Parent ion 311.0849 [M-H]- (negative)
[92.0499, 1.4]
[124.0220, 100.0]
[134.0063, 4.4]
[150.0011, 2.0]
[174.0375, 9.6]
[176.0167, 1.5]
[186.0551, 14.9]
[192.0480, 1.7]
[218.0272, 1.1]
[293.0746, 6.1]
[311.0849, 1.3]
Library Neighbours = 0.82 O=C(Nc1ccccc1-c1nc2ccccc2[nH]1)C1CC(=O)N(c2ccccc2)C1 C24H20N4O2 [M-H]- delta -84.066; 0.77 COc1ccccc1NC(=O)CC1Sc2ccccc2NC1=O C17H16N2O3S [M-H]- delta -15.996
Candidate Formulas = C12H17ClN6S (-0.7 ppm), C9H20N4O4S2 (-1.3 ppm), C11H18ClF5O2 (+2.0 ppm), C17H16N2O2S (-3.4 ppm), C10H21N2O5PS (+4.2 ppm); 29 CHNOPSFCl formulas within 5 ppm
Formula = C17H16N2O2S
Fragments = 293.0746 C17H13N2OS-; 186.0551 C11H8NO2-; 174.0375 C10H8NS-; 134.0063 C7H4NS-; 124.0220 C6H6NS-
Rdbe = 11
Smiles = O=C(CC1CSc2ccccc2NC1=O)Nc1ccccc1
Instrument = Orbitrap ID-X
Collision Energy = NCE 30%
